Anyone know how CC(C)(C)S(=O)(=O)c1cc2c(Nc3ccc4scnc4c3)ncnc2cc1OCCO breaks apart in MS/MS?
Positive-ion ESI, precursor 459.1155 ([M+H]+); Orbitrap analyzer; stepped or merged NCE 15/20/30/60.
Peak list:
Product m/z       I (%)
-----------------------
    293.050         100
    265.055          74
    459.117          71
    266.063          44
    403.054          38
    294.058          24
    307.066          23
    295.066          22
    264.047          20
    295.012          18
    292.042           9
    341.018           8
